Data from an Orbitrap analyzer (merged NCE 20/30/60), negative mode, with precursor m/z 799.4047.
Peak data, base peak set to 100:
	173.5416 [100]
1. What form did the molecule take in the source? [M+Cl]-
2. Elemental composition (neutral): C41H64O13
3. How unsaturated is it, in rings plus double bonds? 10
